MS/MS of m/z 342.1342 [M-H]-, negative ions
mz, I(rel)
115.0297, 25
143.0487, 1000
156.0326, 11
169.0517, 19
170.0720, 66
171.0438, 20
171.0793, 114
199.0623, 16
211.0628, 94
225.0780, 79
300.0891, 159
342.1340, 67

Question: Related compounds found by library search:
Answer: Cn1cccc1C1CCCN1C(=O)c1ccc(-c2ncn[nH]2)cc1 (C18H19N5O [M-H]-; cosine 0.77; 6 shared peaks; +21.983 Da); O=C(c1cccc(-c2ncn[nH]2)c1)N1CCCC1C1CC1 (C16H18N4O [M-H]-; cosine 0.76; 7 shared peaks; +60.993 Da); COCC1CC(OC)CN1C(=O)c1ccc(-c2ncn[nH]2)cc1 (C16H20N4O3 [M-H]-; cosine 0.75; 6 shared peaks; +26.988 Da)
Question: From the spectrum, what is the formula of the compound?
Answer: C20H17N5O
Question: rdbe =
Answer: 15
Question: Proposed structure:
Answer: C=CCN(Cc1cccc(C#N)c1)C(=O)c1ccc(-c2ncn[nH]2)cc1
Question: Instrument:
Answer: Bruker timsTOF Pro 2
Question: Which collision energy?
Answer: 40 eV
Question: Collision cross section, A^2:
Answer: 204.8
